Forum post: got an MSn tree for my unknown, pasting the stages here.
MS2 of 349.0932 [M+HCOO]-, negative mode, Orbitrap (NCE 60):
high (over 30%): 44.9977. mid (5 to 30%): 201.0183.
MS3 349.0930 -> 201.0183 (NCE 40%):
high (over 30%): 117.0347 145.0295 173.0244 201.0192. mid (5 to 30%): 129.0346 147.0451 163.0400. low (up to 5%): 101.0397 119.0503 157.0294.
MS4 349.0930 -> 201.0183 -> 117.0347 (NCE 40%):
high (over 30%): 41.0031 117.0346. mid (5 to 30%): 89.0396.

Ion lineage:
C17H17O8- -(C6H12O4)-> C11H5O4-
- Formula: C16H16O6
- Class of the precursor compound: Coumarins and derivatives
- Name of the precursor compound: Oxypeucedanin
- Identify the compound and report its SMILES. CC(C)(O)C(O)COc1c2ccoc2cc2oc(=O)ccc12
- From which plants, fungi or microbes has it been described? Prangos pabularia, Prangos latiloba, Prangos bucharica, Angelica dahurica and 10 more
